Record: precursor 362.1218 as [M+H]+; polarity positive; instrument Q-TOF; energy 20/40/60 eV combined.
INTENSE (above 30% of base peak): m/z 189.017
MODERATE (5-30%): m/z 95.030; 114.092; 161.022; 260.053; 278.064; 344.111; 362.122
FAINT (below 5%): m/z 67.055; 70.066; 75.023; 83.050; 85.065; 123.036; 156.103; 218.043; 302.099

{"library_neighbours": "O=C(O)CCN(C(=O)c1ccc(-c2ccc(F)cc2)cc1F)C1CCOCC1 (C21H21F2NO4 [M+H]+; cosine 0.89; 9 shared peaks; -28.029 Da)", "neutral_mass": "361.1137", "formula": "C16H18F3NO5", "precursor_ion": "C16H19F3NO5+", "fragments": "344.111 C16H17F3NO4+; 278.064 C11H11F3NO4+; 260.053 C11H9F3NO3+; 189.017 C8H4F3O2+; 161.022 C7H4F3O+; 114.092 C6H12NO+", "neutral_losses": "H2O (water) to 344.111", "smiles": "O=C(O)CCN(C(=O)c1ccc(OC(F)(F)F)cc1)C1CCOCC1"}
